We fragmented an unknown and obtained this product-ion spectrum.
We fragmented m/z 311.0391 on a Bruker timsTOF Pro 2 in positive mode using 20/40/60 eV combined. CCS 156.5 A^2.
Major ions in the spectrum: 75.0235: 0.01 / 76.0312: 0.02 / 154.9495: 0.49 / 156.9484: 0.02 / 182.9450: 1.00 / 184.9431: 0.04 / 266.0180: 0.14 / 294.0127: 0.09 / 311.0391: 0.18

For [M+H]+ the neutral molecule weighs 311.0391 - 1.0073 = 310.0318.
Allowing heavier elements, C13H15BrN2O2 fits at +0.4 ppm (RDBE 7).
With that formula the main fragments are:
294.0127 C13H13BrNO2+, loss of ammonia (H3N)
266.0180 C12H13BrNO+, loss of formamide (or NH3 + CO) (CH3NO)
182.9450 C7H4BrO+, loss of C6H12N2O
154.9495 C6H4Br+, loss of C7H12N2O2
Candidate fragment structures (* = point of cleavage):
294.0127 *C(=O)C1CCN(C(=O)c2ccccc2Br)CC1
266.0180 *C1CCN(C(=O)c2ccccc2Br)CC1
182.9450 *C(=O)c1ccccc1Br
154.9495 *c1ccccc1Br
Verdict: NC(=O)C1CCN(C(=O)c2ccccc2Br)CC1 (formula C13H15BrN2O2).
